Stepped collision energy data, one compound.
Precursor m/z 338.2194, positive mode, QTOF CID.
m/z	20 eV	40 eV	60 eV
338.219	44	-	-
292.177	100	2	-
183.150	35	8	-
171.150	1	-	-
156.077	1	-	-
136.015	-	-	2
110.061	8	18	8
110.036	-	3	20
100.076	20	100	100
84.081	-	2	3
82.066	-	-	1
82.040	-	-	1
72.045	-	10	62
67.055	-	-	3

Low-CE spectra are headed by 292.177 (C14H22N5O2+); high-CE spectra are headed by 100.076 (C5H10NO+).
By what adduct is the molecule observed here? [M+H]+
Assign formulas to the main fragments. 292.177 C14H22N5O2+; 183.150 C10H19N2O+; 110.061 C6H8NO+; 110.036 C4H4N3O+; 100.076 C5H10NO+; 72.045 C3H6NO+
Identify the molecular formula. C16H27N5O3
Can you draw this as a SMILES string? CCOC(=O)c1ncn(C2CCN(C(=O)N(CC)CC)CC2)c1N
